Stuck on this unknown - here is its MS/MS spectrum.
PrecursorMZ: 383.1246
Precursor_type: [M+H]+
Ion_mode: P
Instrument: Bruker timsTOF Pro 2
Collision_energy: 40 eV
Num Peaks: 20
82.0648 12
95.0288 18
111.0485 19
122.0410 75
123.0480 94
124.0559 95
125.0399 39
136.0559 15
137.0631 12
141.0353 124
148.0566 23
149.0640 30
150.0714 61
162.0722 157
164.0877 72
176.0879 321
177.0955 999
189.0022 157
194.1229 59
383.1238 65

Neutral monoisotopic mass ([M+H]+): 383.1246 - 1.0073 = 382.1173 Da
147 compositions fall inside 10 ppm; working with C18H20F2N2O3S (+2.8 ppm; RDBE 9).
Top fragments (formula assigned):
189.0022 C7H6FO3S+, loss of C11H15FN2
150.0714 C9H9FN+, loss of C9H12FNO3S
125.0399 C7H6FO+, loss of C11H15FN2O2S
124.0559 C7H7FN+, loss of C11H14FNO3S
Verdict: COc1ccc(S(=O)(=O)NCC2CCN(c3ccc(F)cc3)C2)c(F)c1 (formula C18H20F2N2O3S).
